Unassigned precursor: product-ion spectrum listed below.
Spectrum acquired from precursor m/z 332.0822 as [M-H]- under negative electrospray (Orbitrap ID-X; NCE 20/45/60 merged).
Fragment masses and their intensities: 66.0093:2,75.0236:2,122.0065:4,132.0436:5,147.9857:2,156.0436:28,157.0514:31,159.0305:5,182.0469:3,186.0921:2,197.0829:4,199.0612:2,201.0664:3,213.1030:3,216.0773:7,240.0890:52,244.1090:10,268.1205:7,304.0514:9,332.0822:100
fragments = 304.0514 C12H10N5O3S-; 268.1205 C14H14N5O-; 240.0890 C12H10N5O-; 197.0829 C11H9N4-; 157.0514 C8H5N4-
neutral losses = C2H4 (ethylene) to 304.0514; O2S (sulfur dioxide) to 268.1205
formula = C14H15N5O3S
rdbe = 10
smiles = CC1(NC(=O)c2ccc3c(c2)S(=O)(=O)Nc2ncnn2-3)CCC1
